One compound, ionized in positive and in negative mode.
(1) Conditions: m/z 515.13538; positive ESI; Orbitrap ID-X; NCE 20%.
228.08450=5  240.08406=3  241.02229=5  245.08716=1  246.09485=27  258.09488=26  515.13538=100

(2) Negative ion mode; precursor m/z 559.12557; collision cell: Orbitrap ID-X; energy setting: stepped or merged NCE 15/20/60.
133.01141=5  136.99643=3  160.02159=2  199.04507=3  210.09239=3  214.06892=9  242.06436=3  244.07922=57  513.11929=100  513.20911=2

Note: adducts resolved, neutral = 514.1281 from 515.13538 as [M+H]+; 514.1274 from 559.12557 as [M+HCOO]-.
Which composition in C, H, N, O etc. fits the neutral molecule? C25H21F3N4O3S
Assign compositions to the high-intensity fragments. from the [M+H]+ precursor, 258.09488 C15H16NOS+, 246.09485 C14H16NOS+, 241.02229 C10H4F3N2O2+, 240.08406 C15H14NS+
Any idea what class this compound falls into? Organoheterocyclic compounds > Azoles > Oxadiazoles
Molecular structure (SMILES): O=C(NCC1(c2nc(-c3ccccc3)cs2)CCOCC1)c1cccc(-c2noc(C(F)(F)F)n2)c1
